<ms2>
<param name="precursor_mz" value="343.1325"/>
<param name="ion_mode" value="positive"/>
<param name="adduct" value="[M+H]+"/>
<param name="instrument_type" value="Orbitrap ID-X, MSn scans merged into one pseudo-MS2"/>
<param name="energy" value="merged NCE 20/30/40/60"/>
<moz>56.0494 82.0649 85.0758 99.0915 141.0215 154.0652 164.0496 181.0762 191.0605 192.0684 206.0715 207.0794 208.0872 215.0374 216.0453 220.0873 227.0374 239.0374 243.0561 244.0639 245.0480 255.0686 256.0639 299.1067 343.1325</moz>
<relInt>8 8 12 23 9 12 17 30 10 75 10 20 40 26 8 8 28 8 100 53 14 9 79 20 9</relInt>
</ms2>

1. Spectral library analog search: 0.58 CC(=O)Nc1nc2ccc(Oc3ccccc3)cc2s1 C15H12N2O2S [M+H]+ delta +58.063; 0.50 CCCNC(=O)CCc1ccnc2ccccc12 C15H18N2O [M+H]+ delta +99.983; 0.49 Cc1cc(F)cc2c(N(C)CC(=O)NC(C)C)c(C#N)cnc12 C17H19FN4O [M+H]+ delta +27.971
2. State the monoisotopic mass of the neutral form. 342.1247
3. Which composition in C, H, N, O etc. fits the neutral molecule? C18H19ClN4O
4. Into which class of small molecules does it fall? Dibenzodiazepines
5. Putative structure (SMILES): N1=C(N2CC[N+](C)([O-])CC2)c2ccccc2Nc2ccc(Cl)cc21
6. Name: Clozapine N-oxide
